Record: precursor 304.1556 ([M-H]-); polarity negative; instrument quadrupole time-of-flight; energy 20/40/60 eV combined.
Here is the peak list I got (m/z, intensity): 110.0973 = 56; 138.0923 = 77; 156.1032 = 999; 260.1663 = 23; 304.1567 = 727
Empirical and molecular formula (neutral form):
C17H23NO4
Q: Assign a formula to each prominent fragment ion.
156.1032 C8H14NO2-; 138.0923 C8H12NO-; 110.0973 C7H12N-
Detected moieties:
carboxylic acid, amide, methoxy, benzene ring, piperidine
Annotated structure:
C(OC)(C(=O)N1CCCCC1CCC(=O)O)c1ccccc1
